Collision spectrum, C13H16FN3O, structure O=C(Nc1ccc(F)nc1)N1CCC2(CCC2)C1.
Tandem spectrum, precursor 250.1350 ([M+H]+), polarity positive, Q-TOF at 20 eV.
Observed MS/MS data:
strong (>30%): 139.0308 [C6H4FN2O+] 250.1359 [C13H17FN3O+]
medium (5-30%): 112.1125 [C7H14N+]
weak (<5%): 95.0859 [C7H11+]
